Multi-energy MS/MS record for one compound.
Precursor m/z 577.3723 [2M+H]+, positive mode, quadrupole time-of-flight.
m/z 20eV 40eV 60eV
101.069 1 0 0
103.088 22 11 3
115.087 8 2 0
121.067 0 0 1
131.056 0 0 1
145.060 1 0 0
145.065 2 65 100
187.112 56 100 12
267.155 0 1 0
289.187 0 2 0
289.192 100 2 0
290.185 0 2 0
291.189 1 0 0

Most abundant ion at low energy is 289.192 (C17H25N2O2+); at high energy it is 145.065 (C10H9O+).
Formula: C17H24N2O2
Smiles: CCCCc1oc2ccccc2c1CNCC(=O)N(C)C
